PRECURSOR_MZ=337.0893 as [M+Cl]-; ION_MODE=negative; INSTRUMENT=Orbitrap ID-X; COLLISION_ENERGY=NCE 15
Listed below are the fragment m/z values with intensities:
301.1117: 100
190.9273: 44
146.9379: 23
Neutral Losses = ClH (hydrogen chloride) to 301.1117
Formula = C15H18N4OS
Groups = amide; thioether; benzene ring
Smiles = CCC(C(=O)Nc1nnc2n1CCCS2)c1ccccc1
